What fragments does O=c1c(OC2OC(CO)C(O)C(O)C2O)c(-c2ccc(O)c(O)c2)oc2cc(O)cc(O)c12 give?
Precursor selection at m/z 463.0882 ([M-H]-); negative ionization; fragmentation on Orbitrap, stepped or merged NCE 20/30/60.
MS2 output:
- 107.0135 2%
- 121.0291 2%
- 151.0034 10%
- 163.0033 3%
- 178.9982 3%
- 227.0344 3%
- 243.0290 12%
- 254.0212 3%
- 255.0291 33%
- 271.0239 73%
- 300.0267 100%
- 301.0343 65%
- 463.0868 99%
